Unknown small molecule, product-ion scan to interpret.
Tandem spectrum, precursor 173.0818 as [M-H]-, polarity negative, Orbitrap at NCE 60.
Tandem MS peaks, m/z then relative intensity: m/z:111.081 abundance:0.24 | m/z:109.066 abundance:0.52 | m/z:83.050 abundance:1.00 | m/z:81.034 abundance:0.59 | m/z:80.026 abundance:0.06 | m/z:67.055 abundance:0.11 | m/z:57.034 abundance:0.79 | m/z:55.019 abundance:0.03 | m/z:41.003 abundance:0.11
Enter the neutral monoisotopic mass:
174.0892
PRECURSOR_FORMULA:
C8H13O4-
Annotate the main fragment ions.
83.050 C5H7O-; 81.034 C5H5O-; 57.034 C3H5O-
The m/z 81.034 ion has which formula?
C5H5O-
Precursor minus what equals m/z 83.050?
C3H6O3
Formula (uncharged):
C8H14O4
Rings/DBs:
2
What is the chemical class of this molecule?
Fatty Acyls / Fatty acids and conjugates
What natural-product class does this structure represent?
Fatty acids > Fatty Acids and Conjugates
Detected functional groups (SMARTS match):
carboxylic acid
In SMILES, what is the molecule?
O=C(O)CCCCCCC(=O)O
Name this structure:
Octanedioic acid
Reported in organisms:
Stellaria dichotoma, Rhodiola sacra, among others
